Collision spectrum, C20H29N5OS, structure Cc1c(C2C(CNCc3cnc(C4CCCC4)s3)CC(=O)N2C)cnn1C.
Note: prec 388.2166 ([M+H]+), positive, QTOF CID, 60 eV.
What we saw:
Large (above 30% of base peak) at m/z 98.007 [C4H4NS+],167.077 [C9H13NS+],135.093 [C8H11N2+].
Medium (5-30%) at m/z 166.069 [C9H12NS+],124.022 [C6H6NS+],154.069 [C8H12NS+],79.055,133.087 [C9H11N+],132.082 [C9H10N+],195.095 [C10H15N2S+],100.022 [C4H6NS+],194.129 [C10H16N3O+].
Ion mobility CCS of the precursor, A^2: 195.8
